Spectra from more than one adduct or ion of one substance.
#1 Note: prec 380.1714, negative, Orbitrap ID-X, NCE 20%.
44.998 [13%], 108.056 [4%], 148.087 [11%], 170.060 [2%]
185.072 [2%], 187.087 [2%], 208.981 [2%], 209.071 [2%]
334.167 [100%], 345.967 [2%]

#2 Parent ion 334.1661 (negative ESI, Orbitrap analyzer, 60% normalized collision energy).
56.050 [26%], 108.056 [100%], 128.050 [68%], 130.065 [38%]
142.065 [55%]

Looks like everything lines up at 335.1732 from 380.1714 as [M+HCOO]-, 335.1734 from 334.1661 as [M-H]- neutral.
Question: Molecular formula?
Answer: C19H21N5O
Question: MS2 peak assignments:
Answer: from the [M+HCOO]- precursor, 148.087 C8H10N3-, 108.056 C5H6N3-
Question: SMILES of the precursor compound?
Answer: Cc1ccc(N2CC(N(C)C(=O)Cc3c[nH]c4ccccc34)C2)nn1
